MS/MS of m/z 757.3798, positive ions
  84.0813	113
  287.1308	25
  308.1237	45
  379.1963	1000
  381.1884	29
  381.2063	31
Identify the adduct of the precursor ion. [2M+H]+. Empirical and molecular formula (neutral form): C22H26N4S. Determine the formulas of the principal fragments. 379.1963 C22H27N4S+; 84.0813 C5H10N+. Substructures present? tertiary amine; thioether; benzene ring; pyrrolidine. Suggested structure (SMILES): c1ccc(CCSc2nnc(CN3CCCC3)n2Cc2ccccc2)cc1. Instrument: Bruker timsTOF Pro 2. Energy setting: 40 eV. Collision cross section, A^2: 276.6.
